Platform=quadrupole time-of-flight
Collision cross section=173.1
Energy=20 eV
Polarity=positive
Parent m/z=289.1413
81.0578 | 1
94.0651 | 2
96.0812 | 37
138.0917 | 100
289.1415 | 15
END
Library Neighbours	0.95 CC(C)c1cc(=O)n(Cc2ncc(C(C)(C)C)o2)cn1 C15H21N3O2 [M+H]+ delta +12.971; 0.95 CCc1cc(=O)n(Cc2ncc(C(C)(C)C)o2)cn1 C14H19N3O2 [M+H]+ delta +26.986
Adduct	[M+H]+
Candidate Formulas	C8H19F3N6S (-1.3 ppm), C13H16N6O2 (+1.9 ppm), C10H22F2N2O3S (+7.3 ppm), C10H20N6O2S (-9.8 ppm); 28 CHNOPSFCl formulas within 10 ppm
Formula	C13H16N6O2
Fragments	138.0917 C8H12NO+, 96.0812 C6H10N+
Smiles	Cn1nnc2c(=O)n(Cc3ncc(C(C)(C)C)o3)cnc21
